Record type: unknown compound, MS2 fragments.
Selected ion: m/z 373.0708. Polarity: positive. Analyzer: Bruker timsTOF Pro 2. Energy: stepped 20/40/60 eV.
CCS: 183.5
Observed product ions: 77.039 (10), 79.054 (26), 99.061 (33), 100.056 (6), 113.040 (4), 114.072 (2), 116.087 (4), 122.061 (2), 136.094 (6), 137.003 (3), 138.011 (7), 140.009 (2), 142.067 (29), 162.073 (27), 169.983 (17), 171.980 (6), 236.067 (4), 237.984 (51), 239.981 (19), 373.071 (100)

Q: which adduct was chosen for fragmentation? [M+H]+. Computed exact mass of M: 372.0623. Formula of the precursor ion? C15H16ClF2N4OS+. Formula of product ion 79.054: C6H7+. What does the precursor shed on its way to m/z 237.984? C6H11F2N. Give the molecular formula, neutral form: C15H15ClF2N4OS. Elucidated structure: O=C(Nc1nc(-c2ccccc2Cl)ns1)N1CCCC(F)(F)CC1.
